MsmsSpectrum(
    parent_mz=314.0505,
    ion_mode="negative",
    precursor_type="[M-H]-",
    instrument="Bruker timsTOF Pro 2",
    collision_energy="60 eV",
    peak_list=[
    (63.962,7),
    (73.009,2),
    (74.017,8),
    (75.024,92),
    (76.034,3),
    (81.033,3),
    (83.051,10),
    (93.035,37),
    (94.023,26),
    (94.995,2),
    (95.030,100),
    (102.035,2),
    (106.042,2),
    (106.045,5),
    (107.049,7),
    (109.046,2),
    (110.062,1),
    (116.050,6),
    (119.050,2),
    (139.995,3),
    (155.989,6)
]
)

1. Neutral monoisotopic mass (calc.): 315.0577
2. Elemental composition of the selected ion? C13H13FNO5S-
3. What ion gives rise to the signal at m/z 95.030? C6H4F-
4. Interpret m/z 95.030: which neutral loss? C7H9NO5S
5. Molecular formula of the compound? C13H14FNO5S
6. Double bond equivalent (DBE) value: 7
7. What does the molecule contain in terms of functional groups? carboxylic acid, alcohol, sulfonamide, benzene ring, aryl fluoride
8. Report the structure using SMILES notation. O=C(O)c1ccc(S(=O)(=O)N2CC(O)(C3CC3)C2)c(F)c1
